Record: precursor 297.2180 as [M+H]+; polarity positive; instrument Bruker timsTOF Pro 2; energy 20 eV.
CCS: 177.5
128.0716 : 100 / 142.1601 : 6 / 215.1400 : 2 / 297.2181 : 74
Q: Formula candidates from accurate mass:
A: C16H28N2O3 (+2.5 ppm), C9H25FN8O2 (+7.7 ppm), C11H26F2N6O (-9.8 ppm); 11 CHNOPSFCl formulas within 10 ppm
Q: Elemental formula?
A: C16H28N2O3
Q: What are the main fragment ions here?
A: 142.1601 C9H20N+; 128.0716 C6H10NO2+
Q: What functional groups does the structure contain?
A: carboxylic acid, amide, tertiary amine, pyrrolidine
Q: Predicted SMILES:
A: CC(C)N(C(=O)CN1CCC(C(=O)O)C1)C1CCCCC1
